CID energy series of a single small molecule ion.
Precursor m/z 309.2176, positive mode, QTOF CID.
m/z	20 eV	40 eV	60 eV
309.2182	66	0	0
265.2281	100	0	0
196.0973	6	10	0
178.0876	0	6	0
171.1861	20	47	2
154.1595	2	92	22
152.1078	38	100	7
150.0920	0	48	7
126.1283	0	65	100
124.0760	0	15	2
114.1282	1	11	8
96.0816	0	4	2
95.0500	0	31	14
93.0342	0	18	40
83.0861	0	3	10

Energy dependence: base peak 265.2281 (C16H29N2O+) at low CE -> 126.1283 (C8H16N+) at high CE.
Adduct: [M+H]+
Fragments: 265.2281 C16H29N2O+; 196.0973 C10H14NO3+; 171.1861 C10H23N2+; 154.1595 C10H20N+; 152.1078 C9H14NO+; 150.0920 C9H12NO+; 126.1283 C8H16N+; 124.0760 C7H10NO+
Formula: C17H28N2O3
Smiles: CC1CC(C)CN(CCCNC(=O)C2(C(=O)O)CC=CC2)C1
